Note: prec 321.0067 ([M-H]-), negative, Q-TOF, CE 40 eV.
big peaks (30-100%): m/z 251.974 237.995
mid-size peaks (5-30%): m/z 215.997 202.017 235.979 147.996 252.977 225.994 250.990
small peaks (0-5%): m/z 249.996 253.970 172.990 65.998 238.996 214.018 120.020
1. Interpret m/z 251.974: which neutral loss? C2H3N3
2. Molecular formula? C12H8Cl2N6O
3. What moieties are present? amide; benzene ring; pyrazole; aryl chloride
4. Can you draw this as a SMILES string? O=C(Nc1cc(-c2cc(Cl)cc(Cl)c2)[nH]n1)c1c[nH]nn1
